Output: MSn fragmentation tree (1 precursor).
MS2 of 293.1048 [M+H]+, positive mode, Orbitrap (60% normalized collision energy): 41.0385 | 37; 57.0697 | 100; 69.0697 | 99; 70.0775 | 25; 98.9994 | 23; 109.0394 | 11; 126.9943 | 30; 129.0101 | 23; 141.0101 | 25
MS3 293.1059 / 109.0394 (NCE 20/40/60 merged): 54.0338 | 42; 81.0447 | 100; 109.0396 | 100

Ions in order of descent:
C15H18ClN2O2+, minus C10H13ClO gives C5H5N2O+
formula	C15H17ClN2O2
class	Benzenoids > Phenol ethers
smiles	CC(C)(C)C(=O)C(Oc1ccc(Cl)cc1)n1ccnc1
name	Climbazole
